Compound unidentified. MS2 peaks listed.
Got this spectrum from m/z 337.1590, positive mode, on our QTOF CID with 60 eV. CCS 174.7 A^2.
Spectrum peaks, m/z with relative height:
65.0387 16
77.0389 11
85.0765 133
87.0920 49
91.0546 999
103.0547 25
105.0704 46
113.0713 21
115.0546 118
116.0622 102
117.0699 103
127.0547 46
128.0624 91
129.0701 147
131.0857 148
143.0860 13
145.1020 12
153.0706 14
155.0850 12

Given [M+H]+, one obtains M = 337.1590 - 1.0073 = 336.1517 Da.
Filtering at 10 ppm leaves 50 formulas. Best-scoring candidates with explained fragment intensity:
C17H22ClFN4 +0.1 ppm, 98%
C15H18F2N6O +2.1 ppm, 100%
C17H24N2O3S +2.9 ppm, 100%
C18H17FN6 +5.5 ppm, 98%
On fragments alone C17H24N2O3S and C15H18F2N6O are a draw. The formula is C17H24N2O3S (+2.9 ppm, RDBE 7).
Peak-by-peak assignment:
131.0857 C10H11+, loss of C7H14N2O3S
129.0701 C10H9+, loss of C7H16N2O3S
115.0546 C9H7+, loss of C8H18N2O3S
91.0546 C7H7+, loss of C10H18N2O3S; benzyl/tropylium
85.0765 C4H9N2+, loss of C13H16O3S
Suggested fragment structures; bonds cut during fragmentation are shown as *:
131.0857 *C1CC1Cc1ccccc1
129.0701 *C1CC1Cc1ccccc1
115.0546 *CC(*)Cc1ccccc1
91.0546 *Cc1ccccc1
The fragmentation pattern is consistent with CS(=O)(=O)N1CCN(C(=O)CC2CC2Cc2ccccc2)CC1, formula C17H24N2O3S.
